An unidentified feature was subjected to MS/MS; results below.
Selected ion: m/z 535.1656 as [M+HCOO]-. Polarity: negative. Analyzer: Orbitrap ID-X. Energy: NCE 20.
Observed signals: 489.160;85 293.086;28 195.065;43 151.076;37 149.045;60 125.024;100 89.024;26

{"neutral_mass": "490.1686", "precursor_ion": "C22H31O15-", "fragments": "489.160 C21H29O13-; 195.065 C10H11O4-; 151.076 C9H11O2-; 149.045 C5H9O5-; 125.024 C6H5O3-", "neutral_losses": "CH2O2 (formic acid from the adduct) to 489.160", "formula": "C21H30O13", "rdbe": "7", "class": "Organic oxygen compounds > Organooxygen compounds > Carbohydrates and carbohydrate conjugates", "groups": "lactone; alcohol; glycoside", "smiles": "C=CC1C(OC2OC(COC3OCC(O)(CO)C3O)C(O)C(O)C2O)OC=C2C(=O)OCCC21", "name": "6'-O-beta-D-Apiofuranosylsweroside", "main_family": "Caprifoliaceae"}
